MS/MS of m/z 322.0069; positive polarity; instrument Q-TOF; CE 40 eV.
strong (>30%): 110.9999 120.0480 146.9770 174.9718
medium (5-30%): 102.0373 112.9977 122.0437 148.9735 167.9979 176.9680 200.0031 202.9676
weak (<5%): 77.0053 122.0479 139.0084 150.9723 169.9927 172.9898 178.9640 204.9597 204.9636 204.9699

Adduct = [M+H]+
Candidate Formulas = C12H13Cl2NO3S (+0.9 ppm), C8H11ClF2NO6P (+4.9 ppm), C12H5F5NO2P (+5.7 ppm); 83 CHNOPSFCl formulas within 10 ppm
Formula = C12H13Cl2NO3S
Precursor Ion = C12H14Cl2NO3S+
Fragments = 174.9718 C7H5Cl2O+, 146.9770 C6H5Cl2+, 120.0480 C4H10NOS+, 110.9999 C6H4Cl+, 102.0373 C4H8NS+
Groups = carboxylic acid; tertiary amine; benzene ring; aryl chloride
Smiles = O=C(O)C(c1ccc(Cl)c(Cl)c1)N1CCS(=O)CC1
